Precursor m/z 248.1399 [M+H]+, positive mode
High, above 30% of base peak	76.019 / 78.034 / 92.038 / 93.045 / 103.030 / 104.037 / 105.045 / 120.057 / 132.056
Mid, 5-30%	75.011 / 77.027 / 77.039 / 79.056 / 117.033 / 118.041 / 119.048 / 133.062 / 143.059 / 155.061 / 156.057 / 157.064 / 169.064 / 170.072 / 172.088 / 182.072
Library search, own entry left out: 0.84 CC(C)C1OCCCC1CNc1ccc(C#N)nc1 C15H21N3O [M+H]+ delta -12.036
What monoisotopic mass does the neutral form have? 247.1321
Which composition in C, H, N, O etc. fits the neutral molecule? C13H17N3O2
What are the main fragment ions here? 132.056 C7H6N3+; 105.045 C6H5N2+; 104.037 C6H4N2+; 103.030 C6H3N2+; 93.045 C5H5N2+
Structure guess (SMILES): N#Cc1ccc(NCC(CO)C2CCOC2)cn1
Instrument: Bruker timsTOF Pro 2
Collision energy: 60 eV
CCS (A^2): 160.3
